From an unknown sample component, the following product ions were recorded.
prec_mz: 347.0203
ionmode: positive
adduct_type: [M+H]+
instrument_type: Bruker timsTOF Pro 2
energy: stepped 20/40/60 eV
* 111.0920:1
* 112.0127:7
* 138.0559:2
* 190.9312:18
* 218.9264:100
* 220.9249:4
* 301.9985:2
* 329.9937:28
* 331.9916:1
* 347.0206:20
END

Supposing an [M+H]+ ion, M works out to 347.0203 - 1.0073 = 346.0130 Da.
Elemental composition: C13H13BrF2N2O2, +0.5 ppm, RDBE 7.
Proposed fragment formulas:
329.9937 C13H11BrF2NO2+, loss of ammonia (H3N)
218.9264 C7H2BrF2O+, loss of C6H12N2O
190.9312 C6H2BrF2+, loss of C7H12N2O2
112.0127 C6H2F2+, loss of C7H12BrN2O2
Putative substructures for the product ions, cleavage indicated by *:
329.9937 *C(=O)C1CN(C(=O)c2cc(Br)c(F)cc2F)CC1C
218.9264 *C(=O)c1cc(Br)c(F)cc1F
190.9312 *c1cc(Br)c(F)cc1F
112.0127 *c1cc(*)c(F)cc1F
Structure: C1(C(N)=O)CN(C(=O)c2cc(Br)c(F)cc2F)CC1C (C13H13BrF2N2O2).
